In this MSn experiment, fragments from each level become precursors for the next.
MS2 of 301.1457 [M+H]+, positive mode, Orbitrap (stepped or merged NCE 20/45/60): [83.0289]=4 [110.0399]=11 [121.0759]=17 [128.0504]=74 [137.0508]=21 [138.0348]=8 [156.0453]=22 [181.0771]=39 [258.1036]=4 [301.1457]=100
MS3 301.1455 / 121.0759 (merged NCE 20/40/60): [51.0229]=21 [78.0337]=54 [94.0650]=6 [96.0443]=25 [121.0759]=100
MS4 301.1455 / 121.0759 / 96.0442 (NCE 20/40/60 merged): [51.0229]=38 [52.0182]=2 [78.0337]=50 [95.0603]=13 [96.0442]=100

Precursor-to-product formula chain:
C16H18FN4O+, minus C9H9FN2O gives C7H9N2+
{"formula": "C16H17FN4O", "smiles": "C1CN(c2ccccn2)CCN1C(=O)c1ccc(F)c(C)n1"}
